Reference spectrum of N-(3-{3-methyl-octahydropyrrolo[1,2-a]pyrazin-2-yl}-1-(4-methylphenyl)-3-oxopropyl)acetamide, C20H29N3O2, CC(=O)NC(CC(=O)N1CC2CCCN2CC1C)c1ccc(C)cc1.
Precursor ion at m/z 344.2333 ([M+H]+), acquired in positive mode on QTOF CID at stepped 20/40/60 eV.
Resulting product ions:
344.2339:703[C20H30N3O2+] 285.1967:253[C18H25N2O+] 204.1029:67[C12H14NO2+] 167.1188:999[C9H15N2O+] 162.0921:123[C10H12NO+] 145.0656:178[C10H9O+] 141.1395:269[C8H17N2+] 139.1235:70[C8H15N2+] 138.1157:25[C8H14N2+] 124.1129:74[C8H14N+] 120.0814:265[C8H10N+] 117.0705:58[C9H9+] 115.0547:37[C9H7+] 96.0814:72[C6H10N+] 93.0705:30[C7H9+] 91.0548:23[C7H7+]
CCS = 185.0
